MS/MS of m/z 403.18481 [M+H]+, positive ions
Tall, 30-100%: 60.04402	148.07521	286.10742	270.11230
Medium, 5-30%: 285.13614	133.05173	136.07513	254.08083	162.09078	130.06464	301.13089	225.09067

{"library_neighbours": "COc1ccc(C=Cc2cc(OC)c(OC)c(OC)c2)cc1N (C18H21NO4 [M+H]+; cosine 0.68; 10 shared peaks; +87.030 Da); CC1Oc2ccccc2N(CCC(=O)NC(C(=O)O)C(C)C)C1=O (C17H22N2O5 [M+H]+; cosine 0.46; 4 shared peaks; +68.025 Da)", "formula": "C21H26N2O6", "fragments": "301.13089 C17H19NO4+; 285.13614 C17H19NO3+; 270.11230 C16H16NO3+; 148.07521 C9H10NO+; 133.05173 C8H7NO+; 130.06464 C9H8N+; 60.04402 C2H6NO+", "class": "Stilbenes", "smiles": "COc1ccc(C=Cc2cc(OC)c(OC)c(OC)c2)cc1NC(=O)C(N)CO", "name": "Ombrabulin", "instrument": "Orbitrap ID-X", "collision_energy": "NCE 60"}
